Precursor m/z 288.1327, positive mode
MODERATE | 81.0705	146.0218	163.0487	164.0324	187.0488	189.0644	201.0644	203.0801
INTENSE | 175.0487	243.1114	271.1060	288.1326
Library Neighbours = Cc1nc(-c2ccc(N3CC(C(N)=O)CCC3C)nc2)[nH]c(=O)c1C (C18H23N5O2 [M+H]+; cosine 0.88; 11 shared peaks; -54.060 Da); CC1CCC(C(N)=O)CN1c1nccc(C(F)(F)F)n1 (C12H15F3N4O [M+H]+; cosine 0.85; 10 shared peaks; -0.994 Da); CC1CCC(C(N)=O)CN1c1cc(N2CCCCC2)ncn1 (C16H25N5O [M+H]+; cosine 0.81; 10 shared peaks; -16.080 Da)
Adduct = [M+H]+
Neutral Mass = 287.1245
Formula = C13H16F3N3O
Fragments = 271.1060 C13H14F3N2O+; 243.1114 C12H14F3N2+; 201.0644 C9H8F3N2+; 189.0644 C8H8F3N2+; 187.0488 C8H6F3N2+; 175.0487 C7H6F3N2+; 163.0487 C6H6F3N2+; 146.0218 C6H3F3N+
Smiles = CC1CCC(C(N)=O)CN1c1cc(C(F)(F)F)ccn1
Instrument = Bruker timsTOF Pro 2
Collision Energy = 20/40/60 eV combined
Ccs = 158.5
